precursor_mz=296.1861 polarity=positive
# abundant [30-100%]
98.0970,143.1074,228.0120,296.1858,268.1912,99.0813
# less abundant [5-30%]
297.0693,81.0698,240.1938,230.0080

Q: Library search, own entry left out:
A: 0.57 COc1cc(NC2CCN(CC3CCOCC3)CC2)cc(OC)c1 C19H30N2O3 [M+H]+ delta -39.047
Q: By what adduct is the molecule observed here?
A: [M+H-CH3OH]+
Q: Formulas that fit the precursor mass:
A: C10H29N7O3S (-0.7 ppm), C17H29NO5 (+1.4 ppm), C15H26FN5O2 (-6.2 ppm); 19 CHNOPSFCl formulas within 10 ppm
Q: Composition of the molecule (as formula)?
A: C17H29NO5
Q: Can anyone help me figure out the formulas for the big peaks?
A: 268.1912 C15H26NO3+; 143.1074 C8H15O2+; 99.0813 C6H11O+; 98.0970 C6H12N+; 81.0698 C6H9+
Q: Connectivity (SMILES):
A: COC(=O)C1(N(C)C(=O)C(C)OCC2CCCCO2)CCCC1
Q: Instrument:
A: Bruker timsTOF Pro 2
Q: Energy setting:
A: 20 eV
Q: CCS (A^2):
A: 164.6
